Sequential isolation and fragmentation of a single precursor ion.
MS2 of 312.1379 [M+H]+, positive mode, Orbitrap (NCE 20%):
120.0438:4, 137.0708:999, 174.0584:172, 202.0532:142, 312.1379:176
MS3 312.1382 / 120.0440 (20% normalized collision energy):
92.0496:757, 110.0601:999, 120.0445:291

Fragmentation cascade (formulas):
C14H22N3O3S+, minus C7H16N2O2S gives C7H6NO+
1. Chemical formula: C14H21N3O3S
2. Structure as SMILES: C=CCN(C(=O)c1c(C)nn(C)c1C)C1CCS(=O)(=O)C1
3. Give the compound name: N-(1,1-dioxo-1lambda6-thiolan-3-yl)-1,3,5-trimethyl-N-(prop-2-en-1-yl)-1H-pyrazole-4-carboxamide
